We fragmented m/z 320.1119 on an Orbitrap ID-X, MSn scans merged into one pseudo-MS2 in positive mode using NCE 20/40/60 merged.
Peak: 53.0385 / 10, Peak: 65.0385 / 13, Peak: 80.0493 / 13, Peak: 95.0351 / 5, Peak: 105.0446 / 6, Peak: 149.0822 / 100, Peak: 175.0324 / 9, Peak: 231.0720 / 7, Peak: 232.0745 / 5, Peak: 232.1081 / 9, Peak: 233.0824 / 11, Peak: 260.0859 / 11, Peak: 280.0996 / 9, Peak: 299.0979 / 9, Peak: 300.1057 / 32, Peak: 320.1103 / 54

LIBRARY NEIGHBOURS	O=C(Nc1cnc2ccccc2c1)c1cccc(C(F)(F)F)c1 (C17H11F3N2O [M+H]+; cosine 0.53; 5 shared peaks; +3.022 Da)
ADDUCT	[M+H]+
NEUTRAL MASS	319.1045
FORMULA	C15H12F3N5
NEUTRAL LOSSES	FH (hydrogen fluoride) to 300.1057
SMILES	c1(Nc2cccc(C(F)(F)F)c2)c2c(nc3ncnn13)CCC2
NAME	N-(3-(trifluoromethyl)phenyl)-6,7-dihydro-5H-cyclopenta(d)(1,2,4)triazolo(1,5-a)pyrimidin-8-amine
